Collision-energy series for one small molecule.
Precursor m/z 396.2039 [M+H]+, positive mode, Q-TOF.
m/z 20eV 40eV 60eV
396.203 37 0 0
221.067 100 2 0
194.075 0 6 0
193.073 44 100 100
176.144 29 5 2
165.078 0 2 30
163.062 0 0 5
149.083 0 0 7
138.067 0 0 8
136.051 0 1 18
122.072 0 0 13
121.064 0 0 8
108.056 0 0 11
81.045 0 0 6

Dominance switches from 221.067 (C9H9N4O3+) to 193.073 (C8H9N4O2+) across the collision energy range.
{"fragments": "221.067 C9H9N4O3+, 193.073 C8H9N4O2+, 176.144 C12H18N+, 165.078 C7H9N4O+", "formula": "C21H25N5O3", "name": "1-[2-(2-benzylpiperidin-1-yl)-2-oxoethyl]-3,7-dimethyl-2,3,6,7-tetrahydro-1H-purine-2,6-dione", "smiles": "Cn1cnc2c1c(=O)n(CC(=O)N1CCCCC1Cc1ccccc1)c(=O)n2C"}
